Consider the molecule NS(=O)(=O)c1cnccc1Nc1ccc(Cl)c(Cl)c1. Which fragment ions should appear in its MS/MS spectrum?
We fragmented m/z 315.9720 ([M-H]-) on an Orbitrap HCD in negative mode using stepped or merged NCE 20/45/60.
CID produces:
strong (>30%): 315.972 [C11H8Cl2N3O2S-]
medium (5-30%): 92.037 [C5H4N2-] 108.032 158.964 [C6H3Cl2N-] 248.985
weak (<5%): 77.965 [NO2S-] 155.999 234.982 [C11H5Cl2N2-] 249.993
